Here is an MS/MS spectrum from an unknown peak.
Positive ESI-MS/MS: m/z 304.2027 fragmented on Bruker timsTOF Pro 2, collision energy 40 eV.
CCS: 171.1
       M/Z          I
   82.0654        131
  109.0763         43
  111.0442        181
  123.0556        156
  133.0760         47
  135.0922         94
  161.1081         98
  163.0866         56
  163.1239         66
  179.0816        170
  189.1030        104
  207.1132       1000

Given [M+H]+, one obtains M = 304.2027 - 1.0073 = 303.1954 Da.
How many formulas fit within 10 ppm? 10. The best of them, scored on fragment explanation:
C17H25N3O2 +2.5 ppm, 100%
C15H30NO3P -3.0 ppm, 86%
C12H26ClN7 +5.3 ppm, 86%
C10H22FN9O +7.5 ppm, 87%
Record: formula C17H25N3O2; mass accuracy +2.5 ppm; RDBE 7; chosen by fragment support.
Fragment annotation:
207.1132 C11H15N2O2+, loss of C6H11N
179.0816 C9H11N2O2+, loss of C8H15N
123.0556 C6H7N2O+, loss of C11H19NO
111.0442 C6H7O2+, loss of C11H19N3
82.0654 C5H8N+, loss of C12H18N2O2
Give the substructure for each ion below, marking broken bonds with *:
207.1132 *C(=O)C1CCCOC1c1nccn1CC
179.0816 *C(=O)C1CCCOC1c1nccn1*
123.0556 *OC(*)c1nccn1CC
111.0442 *C(=O)C1CCCOC1*
Our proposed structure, CCn1ccnc1C1OCCCC1C(=O)N1CC=C(C)CC1, matches the formula C17H25N3O2.
Configuration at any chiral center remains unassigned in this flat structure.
